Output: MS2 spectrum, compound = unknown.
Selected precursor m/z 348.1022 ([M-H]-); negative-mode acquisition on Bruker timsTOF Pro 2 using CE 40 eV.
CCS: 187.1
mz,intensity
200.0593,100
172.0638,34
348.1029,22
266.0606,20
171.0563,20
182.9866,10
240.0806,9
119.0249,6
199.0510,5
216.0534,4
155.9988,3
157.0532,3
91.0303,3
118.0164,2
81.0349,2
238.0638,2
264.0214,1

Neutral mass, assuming [M-H]-: 348.1022 + 1.0073 = 349.1095 Da.
Accurate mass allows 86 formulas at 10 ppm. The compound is C16H19N3O4S (-0.4 ppm, 9 rings plus double bonds).
Consistent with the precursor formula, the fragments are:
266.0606 C11H12N3O3S-, loss of C5H6O
240.0806 C10H14N3O2S-, loss of C6H4O2
200.0593 C11H8N2O2-, loss of C5H10NO2S
182.9866 C6H3N2O3S-, loss of C10H15NO
171.0563 C10H7N2O-, loss of C6H11NO3S
Suggested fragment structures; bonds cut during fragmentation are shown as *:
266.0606 *C(=O)Nc1ccc(S(=O)(=O)N2CCCCC2)cn1
240.0806 *Nc1ccc(S(=O)(=O)N2CCCCC2)cn1
200.0593 *c1ccc(NC(=O)c2occc2C)nc1
182.9866 *C(=O)Nc1ccc(S(*)(=O)=O)cn1
Taken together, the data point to O=S(=O)(c1ccc(NC(=O)c2occc2C)nc1)N1CCCCC1 (C16H19N3O4S).
